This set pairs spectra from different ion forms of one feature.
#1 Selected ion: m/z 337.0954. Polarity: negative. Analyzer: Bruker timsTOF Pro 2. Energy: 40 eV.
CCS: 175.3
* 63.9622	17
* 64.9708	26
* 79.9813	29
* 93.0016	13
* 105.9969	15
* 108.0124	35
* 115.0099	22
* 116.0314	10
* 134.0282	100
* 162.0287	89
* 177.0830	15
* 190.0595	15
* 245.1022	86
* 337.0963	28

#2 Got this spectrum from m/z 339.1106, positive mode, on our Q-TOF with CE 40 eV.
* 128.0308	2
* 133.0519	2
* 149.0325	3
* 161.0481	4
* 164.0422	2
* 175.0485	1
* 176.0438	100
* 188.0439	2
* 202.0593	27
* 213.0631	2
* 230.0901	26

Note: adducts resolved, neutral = 338.1027 from 337.0954 as [M-H]-, 338.1033 from 339.1106 as [M+H]+.
Question: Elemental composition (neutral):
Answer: C12H17F3N4O2S
Question: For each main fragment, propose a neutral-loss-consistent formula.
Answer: from the [M+H]+ precursor, 230.0901 C10H11F3N3+; 202.0593 C8H7F3N3+; 176.0438 C6H5F3N3+
Question: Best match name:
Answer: N-{1-[6-(trifluoromethyl)pyridazin-3-yl]piperidin-4-yl}ethane-1-sulfonamide
Question: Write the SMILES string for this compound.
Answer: CCS(=O)(=O)NC1CCN(c2ccc(C(F)(F)F)nn2)CC1
